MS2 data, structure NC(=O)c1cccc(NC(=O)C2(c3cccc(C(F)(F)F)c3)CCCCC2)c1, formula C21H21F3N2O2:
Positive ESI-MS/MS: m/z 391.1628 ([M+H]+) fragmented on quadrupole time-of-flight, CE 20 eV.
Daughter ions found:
204.119,"3"
331.145,"100"
349.154,"2"
351.151,"57"
374.137,"31"
391.163,"54"
Ion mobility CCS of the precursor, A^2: 198.9
